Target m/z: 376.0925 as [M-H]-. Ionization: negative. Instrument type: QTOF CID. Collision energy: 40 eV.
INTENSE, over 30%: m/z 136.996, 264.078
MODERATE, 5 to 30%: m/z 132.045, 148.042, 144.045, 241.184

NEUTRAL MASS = 377.0987
FORMULA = C18H14F3N3O3
SMILES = O(C)c1cc(C)ccc1NC(=O)c1ccc(-c2noc(C(F)(F)F)n2)cc1
